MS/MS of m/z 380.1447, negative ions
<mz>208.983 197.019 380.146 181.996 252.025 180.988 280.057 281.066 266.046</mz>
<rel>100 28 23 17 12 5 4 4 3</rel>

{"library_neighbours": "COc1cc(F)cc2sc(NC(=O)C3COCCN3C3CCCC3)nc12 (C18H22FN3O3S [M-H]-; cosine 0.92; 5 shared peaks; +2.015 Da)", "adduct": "[M-H]-", "candidate_formulas": "C18H24FN3O3S (-0.7 ppm), C19H17F2N7 (+1.6 ppm), C13H27N5O4S2 (+4.0 ppm), C18H25Cl2N5 (+8.6 ppm), C19H22F3N3S (+8.7 ppm); 91 CHNOPSFCl formulas within 10 ppm", "formula": "C18H24FN3O3S", "precursor_ion": "C18H23FN3O3S-", "fragments": "280.057 C12H11FN3O2S-; 208.983 C8H2FN2O2S-; 197.019 C8H6FN2OS-; 181.996 C7H3FN2OS-; 180.988 C7H2FN2OS-", "smiles": "COc1cc(F)cc2sc(NC(=O)C(NC3CCOCC3)C(C)C)nc12", "instrument": "Bruker timsTOF Pro 2", "collision_energy": "40 eV", "ccs": "195.0"}
